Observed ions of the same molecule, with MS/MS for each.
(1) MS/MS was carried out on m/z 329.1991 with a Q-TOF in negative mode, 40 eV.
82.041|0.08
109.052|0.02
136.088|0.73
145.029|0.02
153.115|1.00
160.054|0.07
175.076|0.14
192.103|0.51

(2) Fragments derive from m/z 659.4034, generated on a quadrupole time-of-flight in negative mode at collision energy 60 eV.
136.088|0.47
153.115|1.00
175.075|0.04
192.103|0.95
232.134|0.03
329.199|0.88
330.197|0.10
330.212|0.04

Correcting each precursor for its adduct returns 330.2064 from 329.1991 as [M-H]-; 330.2053 from 659.4034 as [2M-H]-.
formula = C18H26N4O2
fragments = from the [M-H]- precursor, 192.103 C11H14NO2-; 175.076 C11H11O2-; 153.115 C7H13N4-; 136.088 C7H10N3-; 82.041 C3H4N3-
smiles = COc1cccc(C(C)CC(=O)NC(c2nnc(C)[nH]2)C(C)C)c1
